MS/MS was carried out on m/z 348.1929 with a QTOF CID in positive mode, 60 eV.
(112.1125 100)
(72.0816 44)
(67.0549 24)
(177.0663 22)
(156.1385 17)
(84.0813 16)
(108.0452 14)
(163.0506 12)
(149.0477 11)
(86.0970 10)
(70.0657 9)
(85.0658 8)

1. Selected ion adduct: [M+H]+
2. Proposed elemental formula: C18H25N3O4
3. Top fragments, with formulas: 177.0663 C9H9N2O2+; 163.0506 C8H7N2O2+; 156.1385 C9H18NO+; 112.1125 C7H14N+; 108.0452 C6H6NO+; 84.0813 C5H10N+; 72.0816 C4H10N+; 67.0549 C5H7+
4. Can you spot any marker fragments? 72.0816 = valine immonium
5. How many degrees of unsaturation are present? 8
6. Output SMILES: CC(C)C(NC1CCOCC1)C(=O)Nc1ccc2oc(=O)n(C)c2c1
